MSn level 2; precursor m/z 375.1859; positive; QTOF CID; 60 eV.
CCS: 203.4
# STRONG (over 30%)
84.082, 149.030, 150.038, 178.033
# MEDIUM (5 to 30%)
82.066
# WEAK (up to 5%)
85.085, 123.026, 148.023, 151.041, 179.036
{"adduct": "[M+H]+", "formula": "C19H26N4O2S", "smiles": "CN1CCCC1C(=O)N1CCN(Cc2ccc3c(c2)sc(=O)n3C)CC1"}
